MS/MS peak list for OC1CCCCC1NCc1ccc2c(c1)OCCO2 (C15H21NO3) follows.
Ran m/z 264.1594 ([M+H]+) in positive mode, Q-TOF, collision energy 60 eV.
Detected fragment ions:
77.039 72 C6H5+
91.055 12 C7H7+
93.070 8 C7H9+
103.055 7 C8H7+
105.034 32 C7H5O+
121.066 16 C8H9O+
123.045 100 C7H7O2+
131.050 13 C9H7O+
149.061 51 C9H9O2+
